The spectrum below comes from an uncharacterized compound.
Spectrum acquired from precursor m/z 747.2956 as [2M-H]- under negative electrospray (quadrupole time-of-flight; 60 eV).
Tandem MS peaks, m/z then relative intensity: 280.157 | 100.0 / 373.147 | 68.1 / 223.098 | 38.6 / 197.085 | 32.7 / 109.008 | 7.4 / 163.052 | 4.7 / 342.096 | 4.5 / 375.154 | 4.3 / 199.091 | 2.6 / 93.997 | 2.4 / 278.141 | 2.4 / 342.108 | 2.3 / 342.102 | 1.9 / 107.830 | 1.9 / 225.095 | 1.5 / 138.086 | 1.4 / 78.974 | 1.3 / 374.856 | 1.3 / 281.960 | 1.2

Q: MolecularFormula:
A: C17H22N6O2S
Q: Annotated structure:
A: CNS(=O)(=O)NC1CCN(c2nc3cc(C)nn3c3ccccc23)CC1
